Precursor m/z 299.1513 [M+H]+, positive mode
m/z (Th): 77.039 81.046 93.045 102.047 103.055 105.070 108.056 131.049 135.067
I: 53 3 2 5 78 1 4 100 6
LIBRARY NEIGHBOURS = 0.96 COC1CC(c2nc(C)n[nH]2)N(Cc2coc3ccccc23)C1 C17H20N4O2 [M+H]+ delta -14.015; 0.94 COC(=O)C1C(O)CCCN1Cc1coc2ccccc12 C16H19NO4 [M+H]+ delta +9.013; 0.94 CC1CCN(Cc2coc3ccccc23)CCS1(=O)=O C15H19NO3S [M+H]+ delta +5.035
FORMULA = C16H18N4O2
PRECURSOR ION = C16H19N4O2+
SMILES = COC1CC(c2ncn[nH]2)N(Cc2coc3ccccc23)C1
NAME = 5-[(2S,4R)-1-[(1-benzofuran-3-yl)methyl]-4-methoxypyrrolidin-2-yl]-1H-1,2,4-triazole
INSTRUMENT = Bruker timsTOF Pro 2
COLLISION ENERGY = 60 eV
